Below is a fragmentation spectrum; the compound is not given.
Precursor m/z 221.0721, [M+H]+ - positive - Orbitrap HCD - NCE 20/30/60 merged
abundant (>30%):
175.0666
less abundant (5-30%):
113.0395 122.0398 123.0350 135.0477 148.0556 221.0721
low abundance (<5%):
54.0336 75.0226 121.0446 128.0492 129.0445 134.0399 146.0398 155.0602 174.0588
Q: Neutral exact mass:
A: 220.0648
Q: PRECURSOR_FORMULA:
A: C11H10FN2O2+
Q: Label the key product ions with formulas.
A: 175.0666 C10H8FN2+, 128.0492 C9H6N+
Q: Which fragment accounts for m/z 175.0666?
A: C10H8FN2+
Q: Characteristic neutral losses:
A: CH2O2 (formic acid (or H2O + CO)) to 175.0666
Q: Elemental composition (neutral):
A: C11H9FN2O2
Q: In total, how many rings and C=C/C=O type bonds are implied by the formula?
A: 8
Q: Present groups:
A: carboxylic acid, benzene ring, pyrazole, aryl fluoride
Q: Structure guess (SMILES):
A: O=C(O)Cc1ccn(-c2ccc(F)cc2)n1
